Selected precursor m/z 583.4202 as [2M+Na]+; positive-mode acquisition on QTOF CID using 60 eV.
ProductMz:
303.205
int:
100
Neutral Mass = 280.2151
Formula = C16H28N2O2
Fragments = 303.205 C16H28N2NaO2+
